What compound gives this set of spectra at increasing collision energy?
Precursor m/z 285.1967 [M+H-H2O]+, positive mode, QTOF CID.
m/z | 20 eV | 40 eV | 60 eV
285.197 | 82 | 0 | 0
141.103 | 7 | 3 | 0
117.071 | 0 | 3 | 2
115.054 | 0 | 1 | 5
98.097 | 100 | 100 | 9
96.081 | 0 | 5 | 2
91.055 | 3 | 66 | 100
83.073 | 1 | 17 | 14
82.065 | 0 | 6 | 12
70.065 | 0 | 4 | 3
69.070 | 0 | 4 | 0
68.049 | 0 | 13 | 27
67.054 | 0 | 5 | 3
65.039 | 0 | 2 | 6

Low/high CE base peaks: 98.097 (C6H12N+) / 91.055 (C7H7+).
1. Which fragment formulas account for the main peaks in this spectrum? 98.097 C6H12N+, 91.055 C7H7+, 83.073 C5H9N+, 82.065 C5H8N+, 68.049 C4H6N+
2. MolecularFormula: C18H26N2O2
3. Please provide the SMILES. N(C)(CC(O)C1CC1)C(=O)NCC1(c2ccccc2)CCC1
4. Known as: 3-(2-cyclopropyl-2-hydroxyethyl)-3-methyl-1-[(1-phenylcyclobutyl)methyl]urea
